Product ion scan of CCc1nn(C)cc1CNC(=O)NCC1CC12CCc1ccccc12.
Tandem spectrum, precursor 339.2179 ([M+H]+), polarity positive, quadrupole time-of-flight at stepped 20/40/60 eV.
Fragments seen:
- 83.0612 (55) (C4H7N2+),
- 95.0607 (79) (C5H7N2+),
- 111.0919 (611) (C6H11N2+),
- 123.0921 (999) (C7H11N2+),
- 129.0701 (131) (C10H9+),
- 157.1014 (51) (C12H13+),
- 166.0978 (467) (C8H12N3O+),
- 339.2183 (949) (C20H27N4O+)
